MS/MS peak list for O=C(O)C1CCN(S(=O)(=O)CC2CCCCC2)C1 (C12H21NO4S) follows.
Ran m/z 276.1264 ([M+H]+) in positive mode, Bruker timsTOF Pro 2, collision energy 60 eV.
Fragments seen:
productMz: [67.0416,67.0524,68.0499,69.0333,69.0705,70.0650,70.9964,74.0061,77.0384,86.0594,87.0435,93.0698,95.0868,98.0611,104.0506,114.0568,116.0701,126.0023,181.0652,185.0527]
intensity: [125,56,399,114,94,999,36,34,46,102,106,35,49,594,36,77,58,38,39,39]
